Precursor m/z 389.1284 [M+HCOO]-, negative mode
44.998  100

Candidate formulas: C15H22FN2O4P (+0.2 ppm), C16H22ClFN2O3 (-0.3 ppm), C17H20N4O2S (-1.5 ppm), C16H24O6S (+2.4 ppm), C9H19ClF2N8O2 (+4.2 ppm); 33 CHNOPSFCl formulas within 5 ppm. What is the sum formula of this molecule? C17H20N4O2S. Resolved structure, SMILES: C1CN(c2nc(-c3cccnc3)nc3c2CCC3)CC1S(C)(=O)=O. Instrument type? Orbitrap ID-X. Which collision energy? NCE 15%.
